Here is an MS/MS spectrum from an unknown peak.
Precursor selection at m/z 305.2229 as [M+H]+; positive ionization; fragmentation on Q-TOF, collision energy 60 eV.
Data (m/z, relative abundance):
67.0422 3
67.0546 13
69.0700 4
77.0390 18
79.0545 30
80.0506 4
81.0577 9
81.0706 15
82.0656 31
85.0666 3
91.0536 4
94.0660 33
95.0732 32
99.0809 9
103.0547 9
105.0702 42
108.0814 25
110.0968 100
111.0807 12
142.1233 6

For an [M+H]+ ion, the uncharged species has mass 305.2229 - 1.0073 = 304.2156 Da.
Formula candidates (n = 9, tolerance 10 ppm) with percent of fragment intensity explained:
C11H28N8S -0.5 ppm, 75%
C18H28N2O2 +1.8 ppm, 98%
C11H25FN8O +6.9 ppm, 82%
C16H27F3N2 +9.8 ppm, 75%
C18H28N2O2 accounts for the largest share of fragment intensity and is selected (+1.8 ppm, RDBE 6).
Major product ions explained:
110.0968 C7H12N+, loss of C11H17NO2
108.0814 C7H10N+, loss of C11H19NO2
105.0702 C8H9+, loss of C10H20N2O2
95.0732 C6H9N+, loss of C12H20NO2
94.0660 C6H8N+, loss of C12H21NO2
82.0656 C5H8N+, loss of C13H21NO2
79.0545 C6H7+, loss of C12H22N2O2
Fragments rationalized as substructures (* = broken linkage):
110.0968 *CN1CCCC(*)CC1
108.0814 *CN1CCCC(*)CC1
105.0702 *Cc1ccccc1C
95.0732 *C1CCCN(*)CC1
Note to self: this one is COC1CCCN(CC(=O)N(C)Cc2ccccc2C)CC1, C18H28N2O2.
